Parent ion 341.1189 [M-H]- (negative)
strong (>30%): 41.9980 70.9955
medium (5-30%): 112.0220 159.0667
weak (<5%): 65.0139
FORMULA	C16H18N6OS
DIAGNOSTIC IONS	41.9980 = cyanate
SMILES	Cc1nc(C)c(C(=O)NCCNc2cc(-n3cccc3)ncn2)s1
INSTRUMENT	Orbitrap ID-X
COLLISION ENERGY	60% (normalized)
